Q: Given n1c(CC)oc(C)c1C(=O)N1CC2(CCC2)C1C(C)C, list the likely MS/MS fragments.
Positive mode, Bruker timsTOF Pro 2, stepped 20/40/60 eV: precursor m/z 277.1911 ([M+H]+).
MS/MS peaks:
81.0699 | 16 C6H9+
96.0446 | 16 C5H6NO+
110.0602 | 7 C6H8NO+
123.1175 | 15 C9H15+
138.0555 | 100 C7H8NO2+
155.0823 | 13 C7H11N2O2+
167.0824 | 34 C8H11N2O2+
277.1918 | 17 C16H25N2O2+
CCS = 165.7
